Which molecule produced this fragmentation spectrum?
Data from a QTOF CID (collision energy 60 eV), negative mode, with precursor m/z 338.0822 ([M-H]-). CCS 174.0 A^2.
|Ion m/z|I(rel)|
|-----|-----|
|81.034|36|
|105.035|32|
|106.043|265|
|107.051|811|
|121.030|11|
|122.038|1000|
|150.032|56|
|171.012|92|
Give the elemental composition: C14H17N3O5S
Candidate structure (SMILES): Cc1cc(C(=O)O)c(O)c(S(=O)(=O)Nc2ccn(C(C)C)n2)c1
